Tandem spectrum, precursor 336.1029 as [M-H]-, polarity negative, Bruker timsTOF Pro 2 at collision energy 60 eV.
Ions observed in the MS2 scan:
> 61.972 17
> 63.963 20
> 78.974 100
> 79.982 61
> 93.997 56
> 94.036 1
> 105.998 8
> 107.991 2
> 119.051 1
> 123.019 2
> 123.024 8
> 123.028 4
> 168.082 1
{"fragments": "123.024 C2H7N2O2S-; 105.998 C2H4NO2S-; 93.997 CH4NO2S-; 79.982 H2NO2S-; 78.974 HNO2S-; 63.963 O2S-; 61.972 NOS-", "formula": "C15H19N3O4S", "smiles": "Cc1nc(CCC(=O)NCCS(N)(=O)=O)oc1-c1ccccc1"}
